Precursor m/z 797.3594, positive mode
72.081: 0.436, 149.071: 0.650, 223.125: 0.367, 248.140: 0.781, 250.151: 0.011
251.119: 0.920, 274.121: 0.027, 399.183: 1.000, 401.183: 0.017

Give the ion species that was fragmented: [2M+H]+. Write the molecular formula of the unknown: C21H23FN4O3. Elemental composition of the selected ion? C42H47F2N8O6+. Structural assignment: CCCC(NC(=O)NCc1ccc(F)cc1)C(=O)Nc1ccc2oc(C)nc2c1. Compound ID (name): 2-({[(4-fluorophenyl)methyl]carbamoyl}amino)-N-(2-methyl-1,3-benzoxazol-5-yl)pentanamide. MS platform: Bruker timsTOF Pro 2. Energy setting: stepped 20/40/60 eV. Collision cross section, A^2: 274.8.
